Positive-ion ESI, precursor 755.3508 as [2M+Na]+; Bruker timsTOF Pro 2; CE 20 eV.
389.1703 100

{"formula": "C19H22N6O2", "precursor_ion": "C38H44N12NaO4+", "fragments": "389.1703 C19H22N6NaO2+"}
